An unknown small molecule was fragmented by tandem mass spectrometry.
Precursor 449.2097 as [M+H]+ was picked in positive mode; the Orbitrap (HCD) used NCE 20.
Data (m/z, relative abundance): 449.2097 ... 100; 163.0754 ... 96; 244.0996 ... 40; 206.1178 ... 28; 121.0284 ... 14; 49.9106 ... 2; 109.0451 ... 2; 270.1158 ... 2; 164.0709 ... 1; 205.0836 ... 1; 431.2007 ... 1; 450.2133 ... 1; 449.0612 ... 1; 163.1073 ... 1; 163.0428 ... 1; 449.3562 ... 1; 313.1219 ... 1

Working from [M+H]+: M = 449.2097 - 1.0073 = 448.2024 Da.
Mass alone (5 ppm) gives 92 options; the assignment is C24H25FN6O2, error +0.3 ppm, RDBE 15.
Assign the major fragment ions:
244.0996 C12H11FN5+, loss of C12H15NO2
206.1178 C12H16NO2+, loss of C12H10FN5
163.0754 C10H11O2+, loss of C14H15FN6
121.0284 C7H5O2+, loss of C17H21FN6
Fragmentation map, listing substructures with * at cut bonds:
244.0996 *n1ncc2c(NCc3ccc(F)cc3)ncnc21
206.1178 *CCNC(=O)c1ccc(OC(C)C)cc1
163.0754 *C(=O)c1ccc(OC(C)C)cc1
121.0284 *Oc1ccc(C(*)=O)cc1
The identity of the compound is CC(C)Oc1ccc(C(=O)NCCn2ncc3c(NCc4ccc(F)cc4)ncnc32)cc1, formula C24H25FN6O2.
